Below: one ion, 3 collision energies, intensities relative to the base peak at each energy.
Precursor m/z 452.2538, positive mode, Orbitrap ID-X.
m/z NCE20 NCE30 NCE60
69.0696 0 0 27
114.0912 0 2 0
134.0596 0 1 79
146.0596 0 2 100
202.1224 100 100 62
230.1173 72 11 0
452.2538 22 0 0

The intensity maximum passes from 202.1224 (C13H16NO+) at low energy to 146.0596 (C9H8NO+) at high energy.
Identify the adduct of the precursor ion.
[M+H]+
Assigned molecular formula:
C26H33N3O4
Give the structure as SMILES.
CCC(C)C(C(=O)Nc1cccc(OCCN2CCOCC2)c1)N1Cc2ccccc2C1=O
